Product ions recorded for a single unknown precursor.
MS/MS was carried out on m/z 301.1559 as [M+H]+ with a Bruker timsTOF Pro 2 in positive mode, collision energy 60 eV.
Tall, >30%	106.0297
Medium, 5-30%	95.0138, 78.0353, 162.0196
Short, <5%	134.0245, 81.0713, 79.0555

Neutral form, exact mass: 300.1474. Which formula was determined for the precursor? C17H21N2O3+. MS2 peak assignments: 162.0196 C8H4NO3+, 106.0297 C6H4NO+, 78.0353 C5H4N+. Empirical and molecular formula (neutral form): C17H20N2O3. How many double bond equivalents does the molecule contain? 9. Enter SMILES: CC1CCN(C(=O)c2ncoc2-c2ccco2)CC12CCC2.
